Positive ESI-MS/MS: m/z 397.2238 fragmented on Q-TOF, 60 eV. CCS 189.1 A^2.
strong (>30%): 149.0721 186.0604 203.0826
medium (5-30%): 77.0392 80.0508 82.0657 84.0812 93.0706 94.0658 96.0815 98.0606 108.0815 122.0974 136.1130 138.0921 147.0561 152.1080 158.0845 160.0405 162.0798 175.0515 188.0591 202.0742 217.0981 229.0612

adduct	[M+H]+
formula	C22H28N4O3
smiles	n1oc(CCCC(=O)N2CCC(N3CC=CC3)CC2)nc1-c1ccc(OC)cc1
